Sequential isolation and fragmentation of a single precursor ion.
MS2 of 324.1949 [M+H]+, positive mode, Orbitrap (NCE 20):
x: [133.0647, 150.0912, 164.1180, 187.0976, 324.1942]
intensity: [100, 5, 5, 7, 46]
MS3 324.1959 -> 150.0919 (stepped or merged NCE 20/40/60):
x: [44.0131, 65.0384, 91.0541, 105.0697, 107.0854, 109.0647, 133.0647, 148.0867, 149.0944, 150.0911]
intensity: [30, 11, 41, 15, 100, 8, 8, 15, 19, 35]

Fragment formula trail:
C21H26NO2+ -(C12H14O)-> C9H12NO+
Question: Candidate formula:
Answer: C21H25NO2
Question: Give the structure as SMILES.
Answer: Cc1cc(C)cc(C(=O)NCC2(c3ccccc3)CCOCC2)c1
